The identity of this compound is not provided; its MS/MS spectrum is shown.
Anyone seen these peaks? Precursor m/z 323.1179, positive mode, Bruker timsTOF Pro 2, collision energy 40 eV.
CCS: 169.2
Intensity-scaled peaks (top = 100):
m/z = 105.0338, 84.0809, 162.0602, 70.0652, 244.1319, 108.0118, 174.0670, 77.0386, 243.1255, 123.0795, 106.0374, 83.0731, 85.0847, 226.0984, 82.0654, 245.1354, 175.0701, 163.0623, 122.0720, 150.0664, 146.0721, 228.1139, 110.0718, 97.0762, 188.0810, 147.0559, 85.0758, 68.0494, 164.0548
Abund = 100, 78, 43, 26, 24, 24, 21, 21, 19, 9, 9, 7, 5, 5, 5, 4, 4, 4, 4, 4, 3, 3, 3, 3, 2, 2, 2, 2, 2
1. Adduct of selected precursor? [M+H]+
2. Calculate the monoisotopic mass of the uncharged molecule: 322.1100
3. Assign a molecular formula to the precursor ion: C14H19N4O3S+
4. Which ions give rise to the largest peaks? 244.1319 C13H16N4O+; 243.1255 C13H15N4O+; 174.0670 C9H8N3O+; 162.0602 C6H12NO2S+; 108.0118 C2H6NO2S+; 84.0809 C5H10N+; 77.0386 C6H5+; 70.0652 C4H8N+
5. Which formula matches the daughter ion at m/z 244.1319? C13H16N4O+
6. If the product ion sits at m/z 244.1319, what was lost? CH3O2S
7. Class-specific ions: 77.0386 = phenyl, 70.0652 = pyrrolinium (proline/pyrrolidine immonium)
8. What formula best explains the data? C14H18N4O3S
9. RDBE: 8
10. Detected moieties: aniline nitrogen; sulfonamide; benzene ring; pyrrolidine
11. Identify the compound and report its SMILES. CS(=O)(=O)N1CCCC1CNc1noc(-c2ccccc2)n1
